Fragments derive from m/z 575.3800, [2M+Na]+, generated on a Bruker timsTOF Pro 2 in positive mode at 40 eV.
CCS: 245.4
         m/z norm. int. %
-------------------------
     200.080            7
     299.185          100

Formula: C15H24N4O
Precursor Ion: C30H48N8NaO2+
Fragments: 299.185 C15H24N4NaO+; 200.080 C9H11N3NaO+
Smiles: O=C(NCc1cn2c(n1)CCCC2)NCC1CCCC1
